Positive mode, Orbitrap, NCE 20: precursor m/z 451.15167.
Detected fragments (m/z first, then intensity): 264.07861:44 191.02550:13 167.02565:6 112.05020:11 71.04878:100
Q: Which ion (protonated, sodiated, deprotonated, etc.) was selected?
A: [M+H]+
Q: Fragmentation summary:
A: 264.07861 C17H12O3+, 191.02550 C11H8ClO+, 167.02565 C9H8ClO+, 71.04878 C4H7O+
Q: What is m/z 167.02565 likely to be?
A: C9H8ClO+
Q: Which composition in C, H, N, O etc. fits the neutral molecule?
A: C23H27ClO7
Q: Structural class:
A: Organooxygen compounds / Carbohydrates and carbohydrate conjugates
Q: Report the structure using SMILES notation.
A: C1CC(Oc2ccc(Cc3cc(C4OC(CO)C(O)C(O)C4O)ccc3Cl)cc2)CO1
Q: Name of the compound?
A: Empagliflozin
